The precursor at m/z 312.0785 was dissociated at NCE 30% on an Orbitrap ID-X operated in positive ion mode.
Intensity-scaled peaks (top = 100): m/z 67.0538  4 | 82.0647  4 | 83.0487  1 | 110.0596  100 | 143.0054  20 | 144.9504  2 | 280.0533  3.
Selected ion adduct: [M+H]+. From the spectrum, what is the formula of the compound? C15H15ClFNO3. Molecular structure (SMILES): COC(CNC(=O)Cc1c(F)cccc1Cl)c1ccco1.
